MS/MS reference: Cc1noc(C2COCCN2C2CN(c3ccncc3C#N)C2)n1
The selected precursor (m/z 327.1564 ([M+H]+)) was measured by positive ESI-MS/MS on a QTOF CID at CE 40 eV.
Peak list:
82.030;9
84.045;8
111.069;100
124.077;9
132.056;43
138.056;9
152.059;13
153.067;10
158.072;12
160.087;8
167.082;55
201.078;11
CCS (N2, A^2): 180.4
